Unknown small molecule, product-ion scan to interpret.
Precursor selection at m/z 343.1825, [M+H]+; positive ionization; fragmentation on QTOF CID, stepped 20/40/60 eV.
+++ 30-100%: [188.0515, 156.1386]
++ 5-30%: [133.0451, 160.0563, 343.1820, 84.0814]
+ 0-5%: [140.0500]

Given [M+H]+, one obtains M = 343.1825 - 1.0073 = 342.1752 Da.
Formula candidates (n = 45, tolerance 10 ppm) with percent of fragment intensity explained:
C11H25F2N6O2P +2.2 ppm, 89%
C14H31ClN2O3S +2.4 ppm, 88%
C20H23FN2O2 +2.5 ppm, 100%
C15H26N4O3S +7.8 ppm, 88%
Taking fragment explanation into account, C20H23FN2O2 ranks highest (+2.5 ppm; RDBE 10).
So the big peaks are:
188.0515 C11H7FNO+, loss of C9H17NO
160.0563 C10H7FN+, loss of C10H17NO2
156.1386 C9H18NO+, loss of C11H6FNO
84.0814 C5H10N+, loss of C15H14FNO2; tetrahydropyridinium (piperidine type)
We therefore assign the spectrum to C1CC(OC2CCN(C(=O)c3c[nH]cc3-c3ccc(F)cc3)CC2)C1, a compound of formula C20H23FN2O2.
